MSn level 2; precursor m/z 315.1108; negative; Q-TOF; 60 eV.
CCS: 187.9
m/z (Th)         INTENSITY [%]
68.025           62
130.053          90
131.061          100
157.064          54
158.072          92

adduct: [M-H]-
formula: C15H16N4O4
smiles: Cc1cc(-n2cncn2)ccc1C(=O)N1CCOCC1C(=O)O
